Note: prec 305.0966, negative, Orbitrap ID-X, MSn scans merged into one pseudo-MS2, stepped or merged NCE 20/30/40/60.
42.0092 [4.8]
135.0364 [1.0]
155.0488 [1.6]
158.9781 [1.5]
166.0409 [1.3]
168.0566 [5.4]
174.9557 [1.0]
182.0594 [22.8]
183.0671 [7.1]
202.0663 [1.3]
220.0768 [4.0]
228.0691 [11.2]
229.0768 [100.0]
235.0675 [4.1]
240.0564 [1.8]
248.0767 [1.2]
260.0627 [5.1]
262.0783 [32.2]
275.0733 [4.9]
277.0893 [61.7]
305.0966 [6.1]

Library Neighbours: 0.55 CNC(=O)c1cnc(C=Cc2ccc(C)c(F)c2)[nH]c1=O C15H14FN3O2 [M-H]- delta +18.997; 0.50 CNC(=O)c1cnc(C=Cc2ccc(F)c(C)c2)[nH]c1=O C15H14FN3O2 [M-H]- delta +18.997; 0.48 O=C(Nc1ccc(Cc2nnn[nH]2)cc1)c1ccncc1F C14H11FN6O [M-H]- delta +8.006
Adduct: [M-H]-
Formula: C16H11FN6
Precursor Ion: C16H10FN6-
Groups: benzene ring; pyridine; aryl fluoride
Smiles: Nc1c(-c2nnnn2-c2ccc(F)cc2)cnc2ccccc12
